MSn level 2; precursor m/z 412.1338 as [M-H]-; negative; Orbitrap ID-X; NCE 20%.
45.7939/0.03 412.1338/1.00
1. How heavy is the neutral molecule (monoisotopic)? 413.1409
2. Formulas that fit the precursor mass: C21H23N3O4S (+0.4 ppm), C20H21FN5O2P (-1.5 ppm), C18H30ClF2NOS2 (-3.5 ppm), C14H26ClFN5O4P (+3.8 ppm); 83 CHNOPSFCl formulas within 5 ppm
3. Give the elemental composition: C21H23N3O4S
4. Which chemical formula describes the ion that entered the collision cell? C21H22N3O4S-
5. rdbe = 12
